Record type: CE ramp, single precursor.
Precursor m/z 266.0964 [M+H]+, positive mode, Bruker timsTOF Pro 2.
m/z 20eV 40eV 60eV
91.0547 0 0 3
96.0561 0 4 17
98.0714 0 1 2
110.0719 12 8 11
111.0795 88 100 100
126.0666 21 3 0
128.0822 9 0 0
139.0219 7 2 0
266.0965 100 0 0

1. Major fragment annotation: 110.0719 C5H8N3+; 96.0561 C4H6N3+
2. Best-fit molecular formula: C12H15N3O2S
3. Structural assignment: Cc1ccc(S(=O)(=O)Cc2nnc(C)n2C)cc1
